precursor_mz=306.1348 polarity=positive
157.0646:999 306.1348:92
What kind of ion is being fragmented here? [M+H]+
Give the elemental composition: C17H15N5O
Give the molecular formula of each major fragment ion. 157.0646 C11H9O+
Enter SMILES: Cc1cc(NCc2ccc(-c3ccoc3)cc2)n2ncnc2n1
Which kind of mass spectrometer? Orbitrap ID-X
Collision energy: NCE 30%
